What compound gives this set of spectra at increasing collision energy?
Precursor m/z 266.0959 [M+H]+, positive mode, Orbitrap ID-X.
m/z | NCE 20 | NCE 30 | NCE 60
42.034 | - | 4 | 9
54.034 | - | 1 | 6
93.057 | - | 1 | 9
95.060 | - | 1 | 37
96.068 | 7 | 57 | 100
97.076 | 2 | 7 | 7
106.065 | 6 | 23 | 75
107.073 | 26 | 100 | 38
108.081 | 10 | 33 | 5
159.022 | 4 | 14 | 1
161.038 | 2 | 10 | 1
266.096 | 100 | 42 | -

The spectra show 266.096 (C12H16N3O2S+) as the strongest signal at low energy, with 96.068 (C5H8N2+) taking its place at high energy.
Annotate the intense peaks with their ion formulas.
161.038 C5H9N2O2S+, 159.022 C5H7N2O2S+, 108.081 C7H10N+, 107.073 C7H9N+, 106.065 C7H8N+, 96.068 C5H8N2+, 95.060 C5H7N2+
Neutral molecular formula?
C12H15N3O2S
SMILES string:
Cc1n[nH]c(C)c1S(=O)(=O)N(C)c1ccccc1
